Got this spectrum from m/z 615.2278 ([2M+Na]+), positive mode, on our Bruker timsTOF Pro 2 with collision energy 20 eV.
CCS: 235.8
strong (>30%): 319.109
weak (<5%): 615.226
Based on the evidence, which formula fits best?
C14H20N2O3S
Formula, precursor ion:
C28H40N4NaO6S2+
